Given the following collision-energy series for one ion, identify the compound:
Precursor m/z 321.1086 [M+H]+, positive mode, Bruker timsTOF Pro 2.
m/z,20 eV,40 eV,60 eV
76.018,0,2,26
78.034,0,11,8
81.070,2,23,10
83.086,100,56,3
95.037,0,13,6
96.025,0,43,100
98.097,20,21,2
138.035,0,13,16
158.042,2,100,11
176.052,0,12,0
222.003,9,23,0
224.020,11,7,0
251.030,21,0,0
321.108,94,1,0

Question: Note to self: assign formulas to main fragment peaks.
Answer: 251.030 C8H9F2N2O3S+; 224.020 C7H8F2NO3S+; 222.003 C7H6F2NO3S+; 158.042 C7H6F2NO+; 138.035 C7H5FNO+; 98.097 C6H12N+; 95.037 C5H5NO+; 83.086 C6H11+
Question: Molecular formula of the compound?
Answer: C13H18F2N2O3S
Question: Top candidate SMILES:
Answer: CC1(C)CCCN1S(=O)(=O)c1cccnc1OCC(F)F
